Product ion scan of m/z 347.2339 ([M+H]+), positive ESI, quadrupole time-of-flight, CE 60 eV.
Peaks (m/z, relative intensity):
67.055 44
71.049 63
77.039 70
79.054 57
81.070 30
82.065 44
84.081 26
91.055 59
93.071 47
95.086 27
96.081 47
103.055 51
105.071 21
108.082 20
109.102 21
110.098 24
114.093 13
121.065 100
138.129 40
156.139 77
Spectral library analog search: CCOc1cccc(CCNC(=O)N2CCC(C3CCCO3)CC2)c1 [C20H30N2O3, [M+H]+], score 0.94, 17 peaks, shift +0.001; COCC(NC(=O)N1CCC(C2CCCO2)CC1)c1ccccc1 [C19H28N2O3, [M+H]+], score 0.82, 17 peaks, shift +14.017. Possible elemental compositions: C18H35O4P (-1.9 ppm), C20H30N2O3 (+2.8 ppm), C18H27FN6 (-4.3 ppm), C15H31ClN6O (+5.3 ppm), C14H31N6O2P (+5.8 ppm); 20 CHNOPSFCl formulas within 10 ppm. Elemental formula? C20H30N2O3. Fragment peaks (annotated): 156.139 C9H18NO+; 121.065 C8H9O+; 103.055 C8H7+; 96.081 C6H10N+; 91.055 C7H7+; 79.054 C6H7+; 77.039 C6H5+; 71.049 C4H7O+. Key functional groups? urea; benzene ring; piperidine. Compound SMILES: CCOc1ccccc1CCNC(=O)N1CCC(C2CCCO2)CC1.
